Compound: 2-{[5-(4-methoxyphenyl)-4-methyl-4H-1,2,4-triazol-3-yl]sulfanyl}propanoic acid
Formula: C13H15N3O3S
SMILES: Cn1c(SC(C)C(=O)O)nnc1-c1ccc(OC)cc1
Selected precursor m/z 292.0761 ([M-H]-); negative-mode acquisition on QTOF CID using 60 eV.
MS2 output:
LARGE (above 30% of base peak): 118.0298,205.0314 | MEDIUM (5-30%): 172.0500 | SMALL (below 5%): 104.0280,150.0010,162.0006,206.0400
CCS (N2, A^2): 172.8
